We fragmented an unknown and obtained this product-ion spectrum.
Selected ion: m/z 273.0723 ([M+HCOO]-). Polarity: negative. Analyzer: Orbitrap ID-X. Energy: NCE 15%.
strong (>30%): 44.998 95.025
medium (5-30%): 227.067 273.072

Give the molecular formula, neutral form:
C9H12N2O5
Compound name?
Zebularine
Putative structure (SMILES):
O=c1ncccn1C1OC(CO)C(O)C1O
